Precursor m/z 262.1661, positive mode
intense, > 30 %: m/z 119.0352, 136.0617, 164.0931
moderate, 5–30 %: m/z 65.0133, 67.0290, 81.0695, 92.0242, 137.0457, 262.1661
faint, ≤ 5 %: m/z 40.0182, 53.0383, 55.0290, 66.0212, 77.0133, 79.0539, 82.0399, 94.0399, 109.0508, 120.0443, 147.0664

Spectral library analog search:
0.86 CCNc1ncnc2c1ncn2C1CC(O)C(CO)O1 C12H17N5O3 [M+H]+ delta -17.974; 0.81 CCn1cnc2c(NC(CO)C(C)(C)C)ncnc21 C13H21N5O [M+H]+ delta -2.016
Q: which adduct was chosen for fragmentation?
[M+H]+
Formula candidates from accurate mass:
C13H19N5O (-0.5 ppm), C13H27NS2 (+1.3 ppm), C10H20FN5O2 (-4.9 ppm); 5 CHNOPSFCl formulas within 5 ppm
Empirical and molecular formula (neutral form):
C13H19N5O
Which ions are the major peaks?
164.0931 C7H10N5+; 136.0617 C5H6N5+; 119.0352 C5H3N4+
Substructures:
alcohol, imidazole, pyrimidine
Enter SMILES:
C(C)n1cnc2c(NC3CCC(O)CC3)ncnc21
MS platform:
Orbitrap ID-X, MSn scans merged into one pseudo-MS2
CE:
NCE 20/40/45/60 merged
